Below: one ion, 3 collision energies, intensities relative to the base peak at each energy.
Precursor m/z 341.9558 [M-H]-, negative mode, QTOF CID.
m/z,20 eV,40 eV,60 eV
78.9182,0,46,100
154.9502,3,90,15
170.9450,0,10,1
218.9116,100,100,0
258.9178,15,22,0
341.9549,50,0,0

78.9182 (Br-) becomes the base peak at high energy, while 218.9116 (C6H4BrO2S-) holds that role at low energy.
{"fragments": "218.9116 C6H4BrO2S-; 154.9502 C6H4Br-; 78.9182 Br-", "formula": "C11H10BrN3O3S", "name": "4-bromo-N-(5-cyclopropyl-1,2,4-oxadiazol-3-yl)benzene-1-sulfonamide", "smiles": "O=S(=O)(Nc1noc(C2CC2)n1)c1ccc(Br)cc1"}
